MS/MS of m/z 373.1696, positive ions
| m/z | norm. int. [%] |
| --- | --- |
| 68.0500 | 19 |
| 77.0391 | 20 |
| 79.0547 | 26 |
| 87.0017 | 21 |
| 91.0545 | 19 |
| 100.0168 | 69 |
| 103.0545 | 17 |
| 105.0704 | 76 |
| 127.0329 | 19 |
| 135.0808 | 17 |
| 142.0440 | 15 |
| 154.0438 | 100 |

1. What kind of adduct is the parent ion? [M+H]+
2. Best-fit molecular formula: C19H24N4O2S
3. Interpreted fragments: 154.0438 C6H8N3S+; 105.0704 C8H9+; 87.0017 C2H3N2S+; 79.0547 C6H7+; 77.0391 C6H5+
4. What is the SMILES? Cc1cc(C)cc(OCC(=O)N2CCN(c3nc(C4CC4)ns3)CC2)c1
5. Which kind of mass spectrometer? Bruker timsTOF Pro 2
6. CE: 60 eV
7. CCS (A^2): 186.3
